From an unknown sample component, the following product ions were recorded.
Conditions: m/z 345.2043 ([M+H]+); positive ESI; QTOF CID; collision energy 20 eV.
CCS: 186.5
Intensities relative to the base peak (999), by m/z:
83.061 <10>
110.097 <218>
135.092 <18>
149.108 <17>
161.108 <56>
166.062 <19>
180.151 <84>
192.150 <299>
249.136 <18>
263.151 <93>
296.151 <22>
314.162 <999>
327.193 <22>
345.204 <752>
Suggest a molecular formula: C17H24N6O2
What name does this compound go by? 6-methoxy-N-{[(2R,3S)-1-methyl-2-(1-methyl-1H-pyrazol-5-yl)piperidin-3-yl]methyl}pyrazine-2-carboxamide
SMILES: COc1cncc(C(=O)NCC2CCCN(C)C2c2ccnn2C)n1
